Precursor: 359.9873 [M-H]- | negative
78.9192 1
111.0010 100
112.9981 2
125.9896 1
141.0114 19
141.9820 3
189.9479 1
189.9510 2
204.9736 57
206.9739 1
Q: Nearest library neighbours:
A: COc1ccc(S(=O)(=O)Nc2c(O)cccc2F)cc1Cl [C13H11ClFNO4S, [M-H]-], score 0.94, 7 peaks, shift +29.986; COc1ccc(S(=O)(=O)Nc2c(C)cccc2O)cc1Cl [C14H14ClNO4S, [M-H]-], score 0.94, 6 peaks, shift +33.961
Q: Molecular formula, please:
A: C14H13Cl2NO4S
Q: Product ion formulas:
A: 204.9736 C7H6ClO3S-; 141.0114 C7H6ClO-; 111.0010 C6H4Cl-
Q: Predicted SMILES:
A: COc1ccc(S(=O)(=O)Nc2cc(Cl)cc(C)c2O)cc1Cl
Q: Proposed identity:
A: 3-chloro-N-(5-chloro-2-hydroxy-3-methylphenyl)-4-methoxybenzene-1-sulfonamide
Q: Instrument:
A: Bruker timsTOF Pro 2
Q: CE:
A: 40 eV
Q: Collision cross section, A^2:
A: 176.9
